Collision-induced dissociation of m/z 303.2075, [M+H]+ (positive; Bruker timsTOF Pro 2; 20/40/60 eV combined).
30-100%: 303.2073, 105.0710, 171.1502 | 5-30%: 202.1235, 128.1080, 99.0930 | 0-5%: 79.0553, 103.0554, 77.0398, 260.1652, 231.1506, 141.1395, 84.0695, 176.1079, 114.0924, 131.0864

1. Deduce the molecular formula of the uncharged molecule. C18H26N2O2
2. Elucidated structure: Cc1ccc(CC(=O)N2CCN(CC3(C)COC3)CC2)cc1
3. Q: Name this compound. 1-{4-[(3-methyloxetan-3-yl)methyl]piperazin-1-yl}-2-(4-methylphenyl)ethan-1-one
